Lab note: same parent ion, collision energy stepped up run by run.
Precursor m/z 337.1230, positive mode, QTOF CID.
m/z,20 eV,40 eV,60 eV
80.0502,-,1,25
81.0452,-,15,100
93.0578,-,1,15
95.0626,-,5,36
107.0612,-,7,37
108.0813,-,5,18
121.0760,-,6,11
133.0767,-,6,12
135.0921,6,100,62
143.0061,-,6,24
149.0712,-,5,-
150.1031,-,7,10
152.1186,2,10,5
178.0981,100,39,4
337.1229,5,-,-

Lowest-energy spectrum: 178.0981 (C9H12N3O+) on top. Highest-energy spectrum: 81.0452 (C4H5N2+) on top.
{"adduct": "[M+H]+", "fragments": "178.0981 C9H12N3O+, 150.1031 C8H12N3+, 143.0061 C7H5ClF+, 135.0921 C8H11N2+, 121.0760 C7H9N2+, 108.0813 C7H10N+, 81.0452 C4H5N2+", "formula": "C16H18ClFN4O", "smiles": "O=C(NCc1ccc(Cl)cc1F)N1CCC(c2ccn[nH]2)CC1"}
